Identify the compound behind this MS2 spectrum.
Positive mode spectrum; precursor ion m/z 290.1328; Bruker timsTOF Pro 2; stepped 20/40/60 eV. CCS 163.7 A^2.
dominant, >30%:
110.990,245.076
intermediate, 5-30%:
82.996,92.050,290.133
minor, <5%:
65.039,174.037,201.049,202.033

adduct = [M+H]+
formula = C15H19N3OS
groups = amide; tertiary amine; pyridine; thiophene
name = N-[2-(dimethylamino)ethyl]-N-[(pyridin-2-yl)methyl]thiophene-3-carboxamide
smiles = CN(C)CCN(Cc1ccccn1)C(=O)c1ccsc1
